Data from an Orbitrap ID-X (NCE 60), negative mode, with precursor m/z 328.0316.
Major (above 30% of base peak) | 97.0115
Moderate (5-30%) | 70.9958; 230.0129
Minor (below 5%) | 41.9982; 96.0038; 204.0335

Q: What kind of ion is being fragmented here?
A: [M-H]-
Q: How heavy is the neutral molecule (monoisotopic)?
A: 329.0390
Q: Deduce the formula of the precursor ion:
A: C16H11ClN3OS-
Q: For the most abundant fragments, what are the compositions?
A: 230.0129 C11H5ClN3O-, 204.0335 C10H7ClN3-, 97.0115 C5H5S-, 96.0038 C5H4S-, 41.9982 CNO-
Q: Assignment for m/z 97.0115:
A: C5H5S-
Q: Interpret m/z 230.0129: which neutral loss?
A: C5H6S
Q: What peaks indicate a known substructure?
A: 41.9982 = cyanate
Q: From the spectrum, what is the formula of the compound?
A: C16H12ClN3OS
Q: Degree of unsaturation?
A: 12
Q: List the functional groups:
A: amide; benzene ring; thiophene; pyrimidine; aryl chloride
Q: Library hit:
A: N-[2-(4-chlorophenyl)pyrimidin-5-yl]-3-methylthiophene-2-carboxamide
Q: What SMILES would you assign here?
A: Cc1ccsc1C(=O)Nc1cnc(-c2ccc(Cl)cc2)nc1
